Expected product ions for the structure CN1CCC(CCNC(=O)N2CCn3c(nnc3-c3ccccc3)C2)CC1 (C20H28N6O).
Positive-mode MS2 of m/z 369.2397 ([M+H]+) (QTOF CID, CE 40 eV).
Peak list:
mz,intensity,formula
104.050,4,
126.128,8,C8H16N+
158.072,25,C9H8N3+
167.118,5,C9H15N2O+
169.134,80,C9H17N2O+
184.088,5,C11H10N3+
201.115,100,C11H13N4+
215.129,2,
227.094,5,C12H11N4O+
367.226,8,
369.241,40,C20H29N6O+
